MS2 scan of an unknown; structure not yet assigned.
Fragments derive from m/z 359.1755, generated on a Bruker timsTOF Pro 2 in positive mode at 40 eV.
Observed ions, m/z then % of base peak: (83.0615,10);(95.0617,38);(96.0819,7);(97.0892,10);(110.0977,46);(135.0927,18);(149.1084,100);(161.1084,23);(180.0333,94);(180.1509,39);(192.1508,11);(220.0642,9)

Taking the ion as [M+H]+, the neutral mass is 359.1755 - 1.0073 = 358.1682 Da.
The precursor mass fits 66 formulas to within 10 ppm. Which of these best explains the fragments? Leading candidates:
C15H26N4O4S +2.1 ppm, 100%
C18H23ClN6 +2.7 ppm, 98%
C16H27FN4S2 +5.9 ppm, 100%
Result: C18H23ClN6 (+2.7 ppm, RDBE 10). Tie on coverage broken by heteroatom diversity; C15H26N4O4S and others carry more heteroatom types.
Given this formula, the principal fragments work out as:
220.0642 C11H11ClN3+, loss of C7H13N3
180.1509 C10H18N3+, loss of C8H6ClN3
180.0333 C8H7ClN3+, loss of C10H17N3
110.0977 C7H12N+, loss of C11H12ClN5
97.0892 C6H11N+, loss of C12H13ClN5
95.0617 C5H7N2+, loss of C13H17ClN4
83.0615 C4H7N2+, loss of C14H17ClN4
Fragment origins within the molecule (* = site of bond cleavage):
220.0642 *CCC(*)CNc1ncc(Cl)c(C)c1C#N
180.1509 *C1CCCN(C)C1c1ccnn1C
180.0333 *CNc1ncc(Cl)c(C)c1C#N
110.0977 *CC1CCCN(C)C1*
Output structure Cc1c(Cl)cnc(NCC2CCCN(C)C2c2ccnn2C)c1C#N, formula C18H23ClN6.
